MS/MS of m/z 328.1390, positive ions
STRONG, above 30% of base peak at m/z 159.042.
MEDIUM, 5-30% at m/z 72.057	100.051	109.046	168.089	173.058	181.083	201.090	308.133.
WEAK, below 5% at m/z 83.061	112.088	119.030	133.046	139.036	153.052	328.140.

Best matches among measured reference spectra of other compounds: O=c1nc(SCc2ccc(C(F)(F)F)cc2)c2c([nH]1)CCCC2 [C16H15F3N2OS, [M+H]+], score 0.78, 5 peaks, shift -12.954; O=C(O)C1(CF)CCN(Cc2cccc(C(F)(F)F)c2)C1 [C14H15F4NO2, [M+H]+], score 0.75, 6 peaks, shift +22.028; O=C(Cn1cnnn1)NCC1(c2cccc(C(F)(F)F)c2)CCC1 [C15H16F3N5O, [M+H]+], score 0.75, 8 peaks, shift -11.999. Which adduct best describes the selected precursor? [M+H]+. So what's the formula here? C14H16F3N5O. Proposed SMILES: CC(C)(Cc1ccc(C(F)(F)F)cc1)NC(=O)Cn1cnnn1. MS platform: Bruker timsTOF Pro 2. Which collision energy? 20/40/60 eV combined.
